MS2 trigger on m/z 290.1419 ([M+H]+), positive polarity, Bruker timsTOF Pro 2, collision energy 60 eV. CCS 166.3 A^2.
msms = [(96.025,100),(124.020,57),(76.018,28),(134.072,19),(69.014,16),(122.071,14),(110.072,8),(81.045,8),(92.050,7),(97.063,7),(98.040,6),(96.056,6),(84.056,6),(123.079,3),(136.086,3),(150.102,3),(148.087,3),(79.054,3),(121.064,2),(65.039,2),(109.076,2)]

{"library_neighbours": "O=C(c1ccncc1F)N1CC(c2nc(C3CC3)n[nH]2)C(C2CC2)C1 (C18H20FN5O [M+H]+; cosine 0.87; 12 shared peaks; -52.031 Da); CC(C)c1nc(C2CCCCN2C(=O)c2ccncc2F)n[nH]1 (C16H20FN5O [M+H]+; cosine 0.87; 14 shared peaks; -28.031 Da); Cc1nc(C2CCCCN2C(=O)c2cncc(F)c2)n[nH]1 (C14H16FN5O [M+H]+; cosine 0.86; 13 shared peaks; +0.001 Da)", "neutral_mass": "289.1339", "candidate_formulas": "C14H16FN5O (+2.5 ppm), C8H18F3N5O3 (-5.4 ppm), C10H22ClF2N3O2 (-7.7 ppm); 20 CHNOPSFCl formulas within 10 ppm", "formula": "C14H16FN5O", "groups": "amide, pyridine, piperidine, aryl fluoride", "smiles": "N1(C(=O)c2ccncc2F)CCCCC1c1n[nH]c(C)n1"}
